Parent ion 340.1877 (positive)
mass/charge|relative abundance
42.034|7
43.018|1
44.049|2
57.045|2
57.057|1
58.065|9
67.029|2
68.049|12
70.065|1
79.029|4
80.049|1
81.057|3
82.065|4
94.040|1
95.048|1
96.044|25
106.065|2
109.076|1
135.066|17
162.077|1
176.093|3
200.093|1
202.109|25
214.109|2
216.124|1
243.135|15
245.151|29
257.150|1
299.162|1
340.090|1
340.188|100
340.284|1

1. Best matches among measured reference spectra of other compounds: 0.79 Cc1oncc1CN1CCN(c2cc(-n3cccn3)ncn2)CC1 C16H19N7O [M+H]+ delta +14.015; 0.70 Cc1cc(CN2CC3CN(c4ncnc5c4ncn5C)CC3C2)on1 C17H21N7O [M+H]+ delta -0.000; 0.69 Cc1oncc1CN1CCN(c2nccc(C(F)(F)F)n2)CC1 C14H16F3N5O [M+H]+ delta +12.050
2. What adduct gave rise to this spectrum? [M+H]+
3. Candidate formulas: C9H22F5N7O (-0.5 ppm), C17H21N7O (-1.0 ppm), C15H31FNO2PS (+2.1 ppm), C14H30FN3OS2 (-3.0 ppm), C14H22FN7O2 (-4.4 ppm); 16 CHNOPSFCl formulas within 5 ppm
4. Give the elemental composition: C17H21N7O
5. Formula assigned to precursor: C17H22N7O+
6. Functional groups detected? tertiary amine; pyrrolidine
7. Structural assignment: Cc1cc(CN2CC3CN(c4ccc5nnc(C)n5n4)CC3C2)on1
8. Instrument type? Orbitrap ID-X, MSn scans merged into one pseudo-MS2
9. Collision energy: merged NCE 20/40/45/60
